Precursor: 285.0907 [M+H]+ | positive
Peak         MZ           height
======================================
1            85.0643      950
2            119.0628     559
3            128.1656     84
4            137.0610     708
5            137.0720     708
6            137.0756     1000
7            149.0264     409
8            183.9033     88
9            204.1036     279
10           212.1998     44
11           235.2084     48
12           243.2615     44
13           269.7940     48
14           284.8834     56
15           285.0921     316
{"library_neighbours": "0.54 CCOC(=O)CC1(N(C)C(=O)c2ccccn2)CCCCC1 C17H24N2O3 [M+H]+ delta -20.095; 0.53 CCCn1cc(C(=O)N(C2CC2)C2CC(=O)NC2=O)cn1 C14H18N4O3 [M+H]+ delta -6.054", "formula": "C12H16N2O4S", "fragments": "149.0264 C5H9O3S+, 137.0720 C7H9N2O+, 85.0643 C5H9O+", "smiles": "NC(=O)c1ccc(NS(=O)(=O)CC2CCCO2)cc1", "instrument": "Bruker timsTOF Pro 2", "collision_energy": "20 eV"}
